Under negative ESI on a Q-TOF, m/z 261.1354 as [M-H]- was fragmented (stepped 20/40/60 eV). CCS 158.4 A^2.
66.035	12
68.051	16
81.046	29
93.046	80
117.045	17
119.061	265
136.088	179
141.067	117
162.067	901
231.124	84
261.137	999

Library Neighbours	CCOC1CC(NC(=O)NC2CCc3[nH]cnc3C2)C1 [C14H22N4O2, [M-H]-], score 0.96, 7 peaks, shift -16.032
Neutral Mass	262.1430
Candidate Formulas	C13H18N4O2 (-1.1 ppm), C8H19ClN8 (+2.1 ppm), C11H23N2O3P (-7.4 ppm), C12H23ClN2O2 (-8.1 ppm); 11 CHNOPSFCl formulas within 10 ppm
Formula	C13H18N4O2
Groups	urea, imidazole
Smiles	O=C(NC1CCc2[nH]cnc2C1)NC1C2COCC21
